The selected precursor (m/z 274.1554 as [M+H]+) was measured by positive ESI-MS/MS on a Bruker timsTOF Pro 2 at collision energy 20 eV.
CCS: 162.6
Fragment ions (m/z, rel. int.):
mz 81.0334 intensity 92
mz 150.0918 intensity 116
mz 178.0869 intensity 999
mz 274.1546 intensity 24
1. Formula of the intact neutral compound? C15H19N3O2
2. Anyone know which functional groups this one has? amide, pyrrolidine, furan, pyrazole
3. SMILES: Cc1cc(C)n(Cc2ccc(C(=O)N3CCCC3)o2)n1
